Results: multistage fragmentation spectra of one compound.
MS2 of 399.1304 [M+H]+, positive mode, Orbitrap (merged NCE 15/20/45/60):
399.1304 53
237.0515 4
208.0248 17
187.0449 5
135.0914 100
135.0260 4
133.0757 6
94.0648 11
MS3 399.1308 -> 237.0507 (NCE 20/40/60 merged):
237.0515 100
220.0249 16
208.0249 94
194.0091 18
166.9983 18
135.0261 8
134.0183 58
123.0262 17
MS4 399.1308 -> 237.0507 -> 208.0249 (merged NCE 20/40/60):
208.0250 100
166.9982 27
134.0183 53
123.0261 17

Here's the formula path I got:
C20H23N4OS2+ -(C9H10N2O)-> C11H13N2S2+ -(CH3N)-> C10H10NS2+
{"formula": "C20H22N4OS2", "smiles": "Cc1nc(-c2cc3c(s2)CCN(C(=O)C2CCc4cnn(C)c4C2)C3)cs1"}
